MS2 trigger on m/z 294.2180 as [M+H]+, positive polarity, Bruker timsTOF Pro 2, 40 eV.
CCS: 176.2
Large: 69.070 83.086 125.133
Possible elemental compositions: C9H27N9S (-1.0 ppm), C16H27N3O2 (+1.4 ppm), C14H32NO3P (-4.3 ppm), C15H32ClNO2 (-4.9 ppm), C9H24FN9O (+6.6 ppm); 8 CHNOPSFCl formulas within 10 ppm
Empirical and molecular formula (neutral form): C16H27N3O2
Compound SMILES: Cc1noc(C(C)N(C)C(=O)C2CC(C)CC(C)(C)C2)n1
